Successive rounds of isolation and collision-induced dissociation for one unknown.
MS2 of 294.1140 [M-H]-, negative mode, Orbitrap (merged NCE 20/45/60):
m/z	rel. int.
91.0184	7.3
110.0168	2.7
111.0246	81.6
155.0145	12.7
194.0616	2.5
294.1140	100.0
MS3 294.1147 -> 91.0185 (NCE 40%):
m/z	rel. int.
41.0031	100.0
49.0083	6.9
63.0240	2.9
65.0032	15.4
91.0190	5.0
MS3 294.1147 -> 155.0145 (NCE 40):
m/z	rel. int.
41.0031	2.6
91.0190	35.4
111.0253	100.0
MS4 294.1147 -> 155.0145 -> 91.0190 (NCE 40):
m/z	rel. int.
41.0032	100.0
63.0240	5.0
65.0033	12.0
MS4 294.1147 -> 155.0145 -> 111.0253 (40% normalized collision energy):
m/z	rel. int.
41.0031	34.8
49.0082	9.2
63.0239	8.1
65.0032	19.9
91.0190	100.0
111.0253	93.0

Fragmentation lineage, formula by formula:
C15H17FNO4- -(C9H14FNO3)-> C6H3O-
- Formula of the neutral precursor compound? C15H18FNO4
- Translate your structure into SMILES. CC1CN(C(=O)c2c(O)cccc2F)CC2(CCOC2)O1
